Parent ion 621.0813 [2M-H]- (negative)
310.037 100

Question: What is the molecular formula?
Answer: C11H12F3NO4S
Question: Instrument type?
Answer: Bruker timsTOF Pro 2
Question: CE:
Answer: 20 eV
Question: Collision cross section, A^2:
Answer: 218.2
